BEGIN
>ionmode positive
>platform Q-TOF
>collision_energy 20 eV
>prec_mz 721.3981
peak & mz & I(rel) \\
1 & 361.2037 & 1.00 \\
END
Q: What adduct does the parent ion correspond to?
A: [2M+H]+
Q: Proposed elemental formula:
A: C22H24N4O
Q: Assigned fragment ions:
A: 361.2037 C22H25N4O+
